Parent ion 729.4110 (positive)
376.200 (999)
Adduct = [2M+Na]+
Formula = C21H27N3O2
Instrument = Bruker timsTOF Pro 2
Collision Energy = 40 eV
Ccs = 281.7
